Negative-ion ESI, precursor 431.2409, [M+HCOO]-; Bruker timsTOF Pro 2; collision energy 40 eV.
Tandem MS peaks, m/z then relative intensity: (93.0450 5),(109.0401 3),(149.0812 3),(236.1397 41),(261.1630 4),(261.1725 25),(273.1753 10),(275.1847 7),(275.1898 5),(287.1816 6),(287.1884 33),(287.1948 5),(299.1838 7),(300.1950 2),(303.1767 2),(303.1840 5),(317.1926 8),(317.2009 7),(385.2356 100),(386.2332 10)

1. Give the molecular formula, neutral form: C20H30N6O2
2. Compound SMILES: CC(C)C1OCCCC1Nc1ccnc(N2CCOC(Cn3cccn3)C2)n1
